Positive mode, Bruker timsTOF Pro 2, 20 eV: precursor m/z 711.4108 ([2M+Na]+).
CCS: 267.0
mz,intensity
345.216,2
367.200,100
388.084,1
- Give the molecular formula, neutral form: C20H28N2O3
